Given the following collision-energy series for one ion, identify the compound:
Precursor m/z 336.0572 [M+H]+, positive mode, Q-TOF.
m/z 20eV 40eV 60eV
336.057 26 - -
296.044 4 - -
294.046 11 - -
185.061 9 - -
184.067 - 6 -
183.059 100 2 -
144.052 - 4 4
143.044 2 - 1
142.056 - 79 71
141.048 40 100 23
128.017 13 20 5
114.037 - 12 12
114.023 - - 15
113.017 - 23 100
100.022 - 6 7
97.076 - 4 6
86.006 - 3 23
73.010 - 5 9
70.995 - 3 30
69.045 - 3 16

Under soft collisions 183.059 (C8H11N2OS+) leads; under hard collisions 113.017 (C4H5N2S+) leads.
FRAGMENTS	294.046 C13H13ClN3OS+; 183.059 C8H11N2OS+; 142.056 C6H10N2S+; 141.048 C6H9N2S+; 113.017 C4H5N2S+; 86.006 C3H4NS+
FORMULA	C15H14ClN3O2S
SMILES	CCN(C(C)=O)c1nc(COc2ccc(C#N)cc2Cl)cs1
